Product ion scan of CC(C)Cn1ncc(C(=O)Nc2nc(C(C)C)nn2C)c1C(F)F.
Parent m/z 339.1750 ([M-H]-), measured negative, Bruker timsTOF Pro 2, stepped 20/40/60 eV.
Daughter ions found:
HIGH [over 30%] at m/z 339.1756 [C15H21F2N6O-] / 271.1687.
MID [5 to 30%] at m/z 299.1633 [C15H19N6O-] / 292.1591 [C14H19FN5O-] / 244.1572 / 188.0939 / 173.0905 [C8H11F2N2-].
LOW [up to 5%] at m/z 228.1131 / 153.0830 [C8H10FN2-] / 151.0631 [C6H7N4O-] / 133.0770 [C8H9N2-] / 106.0671.
Ion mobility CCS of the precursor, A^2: 188.7
